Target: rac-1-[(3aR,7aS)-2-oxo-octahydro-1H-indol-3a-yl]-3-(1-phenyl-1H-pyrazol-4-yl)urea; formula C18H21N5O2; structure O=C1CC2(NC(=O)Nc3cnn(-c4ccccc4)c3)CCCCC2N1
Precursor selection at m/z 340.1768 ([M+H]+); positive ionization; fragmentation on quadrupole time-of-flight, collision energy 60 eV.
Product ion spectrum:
77.039	27.2 <C6H5+>;
79.055	11.3 <C6H7+>;
91.055	17.4 <C7H7+>;
93.071	26.0 <C7H9+>;
95.086	35.2 <C7H11+>;
96.081	6.6 <C6H10N+>;
102.034	4.4;
103.055	13.9 <C8H7+>;
104.051	14.4 <C7H6N+>;
106.066	24.6 <C7H8N+>;
116.050	22.8;
120.081	5.5 <C8H10N+>;
121.066	46.3 <C8H9O+>;
131.061	27.2;
133.077	8.6 <C8H9N2+>;
138.092	100.0 <C8H12NO+>;
143.061	26.1 <C9H7N2+>;
158.071	7.9 <C9H8N3+>;
168.056	8.3 <C10H6N3+>;
186.067	25.5 <C10H8N3O+>
